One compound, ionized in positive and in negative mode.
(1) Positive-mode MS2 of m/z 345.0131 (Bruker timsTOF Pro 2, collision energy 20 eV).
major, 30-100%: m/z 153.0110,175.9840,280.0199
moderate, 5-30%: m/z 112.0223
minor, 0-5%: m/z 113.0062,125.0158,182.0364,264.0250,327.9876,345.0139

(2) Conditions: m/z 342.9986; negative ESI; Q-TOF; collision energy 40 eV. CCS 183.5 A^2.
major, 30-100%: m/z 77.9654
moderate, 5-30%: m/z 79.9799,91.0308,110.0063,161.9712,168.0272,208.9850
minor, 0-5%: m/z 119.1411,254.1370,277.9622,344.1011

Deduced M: 344.0058 from 345.0131 as [M+H]+, 344.0059 from 342.9986 as [M-H]-.
Q: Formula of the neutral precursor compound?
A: C13H13ClN2O3S2
Q: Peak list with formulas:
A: from the [M-H]- precursor, 110.0063 C5H4NS-; 79.9799 H2NO2S-; 77.9654 NO2S-
Q: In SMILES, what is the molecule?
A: Cc1c(Cl)cccc1C(=O)NCc1ccc(S(N)(=O)=O)s1
